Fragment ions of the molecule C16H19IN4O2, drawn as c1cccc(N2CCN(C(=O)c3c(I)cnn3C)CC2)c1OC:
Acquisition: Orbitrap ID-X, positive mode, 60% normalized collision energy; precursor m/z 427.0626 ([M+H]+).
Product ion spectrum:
234.9365 100 C5H4IN2O+
252.9470 20
233.9525 6 C5H5IN3+
303.9945 6 C9H11IN3O+
80.0367 4 C4H4N2+
108.0317 4 C5H4N2O+
120.0443 3 C7H6NO+
277.9790 2 C7H9IN3O+
